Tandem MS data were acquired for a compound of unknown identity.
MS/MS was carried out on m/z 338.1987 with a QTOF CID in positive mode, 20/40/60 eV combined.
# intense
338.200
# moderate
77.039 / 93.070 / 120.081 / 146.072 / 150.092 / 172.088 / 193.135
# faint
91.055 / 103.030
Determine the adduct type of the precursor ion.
[M+H]+
Neutral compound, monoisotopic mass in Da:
337.1903
What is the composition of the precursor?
C19H24N5O+
Molecular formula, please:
C19H23N5O
Can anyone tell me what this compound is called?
6-{4-[(4-methoxy-3,5-dimethylpyridin-2-yl)methyl]piperazin-1-yl}pyridine-3-carbonitrile
Give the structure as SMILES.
COc1c(C)cnc(CN2CCN(c3ccc(C#N)cn3)CC2)c1C
